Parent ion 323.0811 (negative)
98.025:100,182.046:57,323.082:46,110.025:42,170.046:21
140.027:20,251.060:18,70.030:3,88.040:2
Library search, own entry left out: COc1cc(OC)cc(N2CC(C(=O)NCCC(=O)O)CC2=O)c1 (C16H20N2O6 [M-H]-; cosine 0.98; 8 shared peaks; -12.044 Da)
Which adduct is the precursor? [M-H]-
Formula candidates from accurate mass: C15H17ClN2O4 (+2.1 ppm), C13H13FN4O5 (+4.3 ppm), C6H16ClF3N8S (+7.6 ppm), C12H17FO9 (+8.4 ppm); 73 CHNOPSFCl formulas within 10 ppm
Provide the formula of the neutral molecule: C15H17ClN2O4
MS2 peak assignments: 182.046 C8H8NO4-, 110.025 C5H4NO2-, 98.025 C4H4NO2-
Anyone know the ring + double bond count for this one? 8
Write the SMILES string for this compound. Cc1ccc(Cl)cc1N1CC(C(=O)NCCC(=O)O)CC1=O
MS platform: Bruker timsTOF Pro 2
Collision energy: 20/40/60 eV combined
Collision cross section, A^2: 182.0
